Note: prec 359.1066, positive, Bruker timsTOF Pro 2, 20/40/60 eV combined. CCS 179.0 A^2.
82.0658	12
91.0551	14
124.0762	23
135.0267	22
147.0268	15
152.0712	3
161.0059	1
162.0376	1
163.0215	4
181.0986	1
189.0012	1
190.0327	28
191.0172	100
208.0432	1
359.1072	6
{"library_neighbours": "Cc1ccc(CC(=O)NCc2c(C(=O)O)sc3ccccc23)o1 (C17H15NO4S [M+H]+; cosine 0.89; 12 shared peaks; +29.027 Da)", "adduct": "[M+H]+", "formula": "C18H18N2O4S", "groups": "carboxylic acid, amide, benzene ring, thiophene", "smiles": "c1ccc2sc(C(=O)O)c(CNC(=O)C(C)c3c(C)noc3C)c2c1"}
